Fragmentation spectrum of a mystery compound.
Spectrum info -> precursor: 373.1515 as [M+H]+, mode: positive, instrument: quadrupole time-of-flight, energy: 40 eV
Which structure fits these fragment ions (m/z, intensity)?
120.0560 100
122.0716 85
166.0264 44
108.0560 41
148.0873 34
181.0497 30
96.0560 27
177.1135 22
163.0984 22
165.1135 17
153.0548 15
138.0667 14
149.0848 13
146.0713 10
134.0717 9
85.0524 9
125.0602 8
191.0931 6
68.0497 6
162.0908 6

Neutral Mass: 372.1434
Precursor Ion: C18H21N4O5+
Fragments: 181.0497 C9H9O4+; 148.0873 C8H10N3+; 122.0716 C6H8N3+; 120.0560 C6H6N3+; 108.0560 C5H6N3+
Formula: C18H20N4O5
Rdbe: 11
Smiles: COc1cc(C(=O)O)ccc1OCC(=O)N1CCN(c2ncccn2)CC1
